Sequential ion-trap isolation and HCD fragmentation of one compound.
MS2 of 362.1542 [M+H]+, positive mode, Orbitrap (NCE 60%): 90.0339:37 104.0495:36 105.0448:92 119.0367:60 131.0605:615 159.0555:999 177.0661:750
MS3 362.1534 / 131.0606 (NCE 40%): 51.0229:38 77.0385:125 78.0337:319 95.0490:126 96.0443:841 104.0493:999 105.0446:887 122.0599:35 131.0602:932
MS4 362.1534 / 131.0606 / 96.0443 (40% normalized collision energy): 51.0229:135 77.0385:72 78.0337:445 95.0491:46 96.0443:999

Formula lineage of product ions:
C18H24N3O3S+, minus C10H17NO3S gives C8H7N2+
Molecular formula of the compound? C18H23N3O3S. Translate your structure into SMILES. Cc1nc(C(=O)N2CCS(=O)(=O)C3(CCCCC3)C2)c2ccccn12.
